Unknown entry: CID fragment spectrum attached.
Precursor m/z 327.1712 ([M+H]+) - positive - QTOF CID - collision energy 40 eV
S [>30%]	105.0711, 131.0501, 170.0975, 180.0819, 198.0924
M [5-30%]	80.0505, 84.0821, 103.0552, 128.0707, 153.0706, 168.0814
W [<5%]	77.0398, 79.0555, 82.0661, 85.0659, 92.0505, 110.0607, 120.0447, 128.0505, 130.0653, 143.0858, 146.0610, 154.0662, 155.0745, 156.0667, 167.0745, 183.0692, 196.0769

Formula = C19H22N2O3
Smiles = CC1(C(=O)O)CCN(C(=O)c2cccn2CCc2ccccc2)C1
